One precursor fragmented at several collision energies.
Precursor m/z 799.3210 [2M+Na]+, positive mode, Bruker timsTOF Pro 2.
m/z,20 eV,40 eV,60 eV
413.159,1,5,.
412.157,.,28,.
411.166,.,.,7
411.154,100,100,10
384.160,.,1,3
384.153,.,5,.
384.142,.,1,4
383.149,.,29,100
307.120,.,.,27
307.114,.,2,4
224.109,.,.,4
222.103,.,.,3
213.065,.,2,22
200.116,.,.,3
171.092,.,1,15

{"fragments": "171.092 C11H11N2+", "formula": "C21H20N6O2", "smiles": "CN(Cc1cnn(Cc2ccccc2)c1)C(=O)Cn1nnc2ccccc2c1=O"}
